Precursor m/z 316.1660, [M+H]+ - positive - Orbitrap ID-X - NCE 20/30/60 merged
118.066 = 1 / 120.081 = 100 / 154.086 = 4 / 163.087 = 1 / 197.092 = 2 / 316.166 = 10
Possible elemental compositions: C17H21N3O3 (+1.4 ppm), C12H24F3N3OS (-1.6 ppm), C13H25F3NO2P (+3.9 ppm), C16H26ClNO3 (-4.4 ppm), C11H22N7O2P (+4.6 ppm); 17 CHNOPSFCl formulas within 5 ppm. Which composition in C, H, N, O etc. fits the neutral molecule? C17H21N3O3. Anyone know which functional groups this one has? urea; pyridine; morpholine; furan. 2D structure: Cc1cnccc1CCNC(=O)N1CCOC(c2ccco2)C1.
